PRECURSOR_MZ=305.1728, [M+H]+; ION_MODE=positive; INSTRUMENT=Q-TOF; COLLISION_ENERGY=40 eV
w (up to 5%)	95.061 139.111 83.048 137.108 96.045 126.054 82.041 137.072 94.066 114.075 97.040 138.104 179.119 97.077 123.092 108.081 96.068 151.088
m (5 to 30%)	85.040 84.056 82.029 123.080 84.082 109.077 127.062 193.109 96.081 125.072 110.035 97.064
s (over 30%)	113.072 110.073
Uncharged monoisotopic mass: 304.1648. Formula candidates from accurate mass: C9H23F3N6S (-0.6 ppm), C14H20N6O2 (+2.5 ppm), C13H25ClN4O2 (-3.6 ppm), C8H22F2N6O4 (-5.1 ppm), C16H29ClOS (+9.1 ppm); 23 CHNOPSFCl formulas within 10 ppm. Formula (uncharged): C14H20N6O2. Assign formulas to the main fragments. 113.072 C5H9N2O+, 85.040 C3H5N2O+, 84.082 C5H10N+, 84.056 C3H6N3+, 82.029 C4H4NO+. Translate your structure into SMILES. O=C(NC1CCCC1Oc1cnn(CC)c1)c1cnnn1C.
